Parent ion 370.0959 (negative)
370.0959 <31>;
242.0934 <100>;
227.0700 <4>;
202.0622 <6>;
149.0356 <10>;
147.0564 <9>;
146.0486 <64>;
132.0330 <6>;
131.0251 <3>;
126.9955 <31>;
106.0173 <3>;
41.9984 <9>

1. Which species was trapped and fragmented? [M-H]-
2. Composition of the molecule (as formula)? C19H18ClN3O3
3. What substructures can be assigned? amide; benzene ring; pyrrolidine; imidazole; aryl chloride
4. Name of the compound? 5-[3-(2-chlorophenoxy)pyrrolidine-1-carbonyl]-1-methyl-2,3-dihydro-1H-1,3-benzodiazol-2-one
5. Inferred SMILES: Cn1c(=O)[nH]c2cc(C(=O)N3CCC(Oc4ccccc4Cl)C3)ccc21
6. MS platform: Orbitrap ID-X, MSn scans merged into one pseudo-MS2
7. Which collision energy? merged NCE 20/40/45/60
